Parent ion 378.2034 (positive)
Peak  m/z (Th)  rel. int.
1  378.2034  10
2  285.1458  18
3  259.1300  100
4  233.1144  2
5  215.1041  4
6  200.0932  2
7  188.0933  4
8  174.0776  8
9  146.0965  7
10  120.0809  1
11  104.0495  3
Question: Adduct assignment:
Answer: [M+H]+
Question: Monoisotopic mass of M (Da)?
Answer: 377.1964
Question: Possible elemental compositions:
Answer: C16H28FN3O6 (-0.2 ppm), C20H23N7O (-0.8 ppm), C12H27N9O3S (+1.0 ppm), C17H24FN7O2 (-3.8 ppm), C19H36ClNS2 (-4.4 ppm); 27 CHNOPSFCl formulas within 5 ppm
Question: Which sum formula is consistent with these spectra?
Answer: C20H23N7O
Question: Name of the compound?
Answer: 4-[2-(4-phenylpiperazinyl)pteridin-4-yl]morpholine
Question: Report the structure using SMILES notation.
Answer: C1COCCN1c1nc(N2CCN(c3ccccc3)CC2)nc2nccnc12
Question: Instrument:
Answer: Orbitrap ID-X
Question: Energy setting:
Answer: NCE 45%
